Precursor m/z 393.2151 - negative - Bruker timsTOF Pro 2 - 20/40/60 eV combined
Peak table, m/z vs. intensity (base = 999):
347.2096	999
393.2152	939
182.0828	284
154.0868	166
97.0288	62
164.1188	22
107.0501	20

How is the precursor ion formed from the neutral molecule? [M+HCOO]-
Annotate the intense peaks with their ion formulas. 347.2096 C18H27N4O3-; 182.0828 C9H12NO3-; 154.0868 C8H12NO2-
Composition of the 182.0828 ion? C9H12NO3-
Give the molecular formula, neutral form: C18H28N4O3
Which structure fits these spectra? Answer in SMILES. C1(O)C2CC(CNC(=O)Nc3cn(C)nc3C3CCCC3)C(C2)C1O
